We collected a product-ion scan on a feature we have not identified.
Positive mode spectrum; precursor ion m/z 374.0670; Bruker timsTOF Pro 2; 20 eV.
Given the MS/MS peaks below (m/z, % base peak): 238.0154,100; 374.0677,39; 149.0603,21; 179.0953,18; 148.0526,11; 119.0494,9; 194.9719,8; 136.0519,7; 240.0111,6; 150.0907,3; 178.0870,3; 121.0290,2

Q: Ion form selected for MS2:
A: [M+H]+
Q: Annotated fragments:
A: 238.0154 C8H7F3NO2S+, 194.9719 C6H2F3O2S+, 150.0907 C9H12NO+, 136.0519 C8H8O2+, 119.0494 C8H7O+
Q: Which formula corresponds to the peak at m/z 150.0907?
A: C9H12NO+
Q: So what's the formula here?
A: C16H14F3NO4S
Q: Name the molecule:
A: N-[(2,3-dihydro-1,4-benzodioxin-2-yl)methyl]-2,3,4-trifluoro-N-methylbenzene-1-sulfonamide
Q: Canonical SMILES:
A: CN(CC1COc2ccccc2O1)S(=O)(=O)c1ccc(F)c(F)c1F
